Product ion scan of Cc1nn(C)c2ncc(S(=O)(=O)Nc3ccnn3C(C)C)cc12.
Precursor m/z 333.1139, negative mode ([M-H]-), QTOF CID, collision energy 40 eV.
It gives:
Mz 333.114, y 37
Mz 303.066, y 6
Mz 291.067, y 10
Mz 289.051, y 12
Mz 227.105, y 6
Mz 226.097, y 6
Mz 225.090, y 3
Mz 210.035, y 90
Mz 146.072, y 100
Mz 124.089, y 6
Mz 123.080, y 4
Mz 82.042, y 7
